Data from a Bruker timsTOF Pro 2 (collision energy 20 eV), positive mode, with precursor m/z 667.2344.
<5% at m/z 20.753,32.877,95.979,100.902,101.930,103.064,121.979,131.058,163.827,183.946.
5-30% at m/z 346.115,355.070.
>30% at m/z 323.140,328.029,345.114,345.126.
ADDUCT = [2M+Na]+
NEUTRAL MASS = 322.1241
FORMULA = C15H16F2N4O2
SMILES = CC(=O)Nc1cc(C(=O)Nc2cnn(C)c2C(F)F)ccc1C
